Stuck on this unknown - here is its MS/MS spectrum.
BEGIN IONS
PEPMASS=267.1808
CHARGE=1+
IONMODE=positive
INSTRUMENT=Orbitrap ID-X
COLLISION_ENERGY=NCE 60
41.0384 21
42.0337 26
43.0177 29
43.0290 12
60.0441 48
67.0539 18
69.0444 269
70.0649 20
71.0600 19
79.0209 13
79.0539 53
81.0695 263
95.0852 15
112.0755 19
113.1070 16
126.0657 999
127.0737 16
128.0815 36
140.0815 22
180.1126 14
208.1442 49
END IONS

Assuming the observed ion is [M+H]+, M is 267.1808 - 1.0073 = 266.1735 Da.
Even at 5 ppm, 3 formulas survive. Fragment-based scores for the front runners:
C8H23ClN8 +0.4 ppm, 9%
C12H26O6 +2.2 ppm, 0%
C13H22N4O2 -2.8 ppm, 99%
C8H23ClN8 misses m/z 60.0441; C13H22N4O2 gets it as C2H6NO+.
Best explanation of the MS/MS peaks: C13H22N4O2 (-2.8 ppm, RDBE 5).
Interpretation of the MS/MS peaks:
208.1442 C11H18N3O+, loss of C2H5NO
126.0657 C5H8N3O+, loss of C8H15NO
81.0695 C6H9+, loss of C7H14N4O2
79.0539 C6H7+, loss of C7H16N4O2
60.0441 C2H6NO+, loss of C11H17N3O
This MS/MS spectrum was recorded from CC(=O)NC1CCCCC1Cc1nn(C)c(=O)n1C, which has the formula C13H22N4O2.
